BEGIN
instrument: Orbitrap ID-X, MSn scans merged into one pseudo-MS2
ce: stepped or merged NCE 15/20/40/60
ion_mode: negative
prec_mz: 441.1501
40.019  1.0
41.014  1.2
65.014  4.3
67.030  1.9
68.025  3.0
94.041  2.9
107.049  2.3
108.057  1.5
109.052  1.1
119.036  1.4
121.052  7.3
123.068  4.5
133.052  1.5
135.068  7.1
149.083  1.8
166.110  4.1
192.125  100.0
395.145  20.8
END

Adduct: [M+HCOO]-
Neutral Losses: CH2O2 (formic acid from the adduct) to 395.145
Formula: C17H19F3N6O2
Smiles: CN1CCN(c2cc(NC(=O)Nc3ccc(OC(F)(F)F)cc3)ncn2)CC1
